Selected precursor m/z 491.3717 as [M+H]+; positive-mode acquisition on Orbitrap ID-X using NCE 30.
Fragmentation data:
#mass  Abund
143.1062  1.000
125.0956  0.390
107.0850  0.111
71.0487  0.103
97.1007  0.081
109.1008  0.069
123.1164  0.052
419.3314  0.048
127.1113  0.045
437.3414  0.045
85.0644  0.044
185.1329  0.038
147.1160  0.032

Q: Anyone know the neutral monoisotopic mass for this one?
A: 490.3658
Q: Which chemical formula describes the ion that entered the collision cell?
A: C30H51O5+
Q: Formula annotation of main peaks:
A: 143.1062 C8H15O2+; 125.0956 C8H13O+; 107.0850 C8H11+; 97.1007 C7H13+; 71.0487 C4H7O+
Q: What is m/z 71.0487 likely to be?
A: C4H7O+
Q: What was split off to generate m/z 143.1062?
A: C22H36O3
Q: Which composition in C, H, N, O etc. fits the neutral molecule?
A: C30H50O5
Q: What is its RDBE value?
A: 6
Q: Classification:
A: Prenol lipids / Terpene glycosides
Q: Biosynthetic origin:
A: Terpenoids > Triterpenoids > Cycloartane triterpenoids
Q: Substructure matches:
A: alcohol; steroid-type tetracycle
Q: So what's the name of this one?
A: Cycloastragenol
Q: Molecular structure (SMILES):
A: CC(C)(O)C1CCC(C)(C2C(O)CC3(C)C4CC(O)C5C(C)(C)C(O)CCC56CC46CCC23C)O1
Q: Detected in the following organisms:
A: Astragalus dissectus, Astragalus mongholicus, Astragalus membranaceus, Astragalus pterocephalus, among others
